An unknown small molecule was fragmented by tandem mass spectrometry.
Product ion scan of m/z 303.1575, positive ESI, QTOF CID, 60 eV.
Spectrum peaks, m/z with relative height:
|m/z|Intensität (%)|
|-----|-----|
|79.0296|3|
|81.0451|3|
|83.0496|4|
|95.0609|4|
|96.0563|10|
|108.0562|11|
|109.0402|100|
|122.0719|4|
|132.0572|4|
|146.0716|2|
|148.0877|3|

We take [M+H]+, so the intact neutral weighs 303.1575 - 1.0073 = 302.1502 Da.
28 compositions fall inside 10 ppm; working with C14H18N6O2 (+3.6 ppm; RDBE 9).
Key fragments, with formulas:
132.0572 C7H6N3+, loss of C7H13N3O2
122.0719 C6H8N3+, loss of C8H11N3O2
109.0402 C5H5N2O+, loss of C9H14N4O
108.0562 C5H6N3+, loss of C9H13N3O2
96.0563 C4H6N3+, loss of C10H13N3O2
95.0609 C5H7N2+, loss of C9H12N4O2
83.0496 C5H7O+, loss of C9H12N6O
Annotation: Cn1ccc(C(=O)NC2CCOCC2Nc2ccncn2)n1, C14H18N6O2
